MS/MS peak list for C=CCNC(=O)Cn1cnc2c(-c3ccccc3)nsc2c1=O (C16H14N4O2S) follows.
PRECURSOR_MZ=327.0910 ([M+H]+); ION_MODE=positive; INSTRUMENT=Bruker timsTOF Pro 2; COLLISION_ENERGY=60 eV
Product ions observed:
major (> 30 %):
187.0330, 203.0271, 230.0384 [C11H8N3OS+]
moderate (5–30 %):
71.9905, 77.0389 [C6H5+], 104.0498, 116.0498, 128.0507, 136.0215, 143.0595, 153.0450, 158.0065, 160.0223, 175.0340, 185.0174, 212.0275 [C11H6N3S+], 213.0123 [C11H5N2OS+]
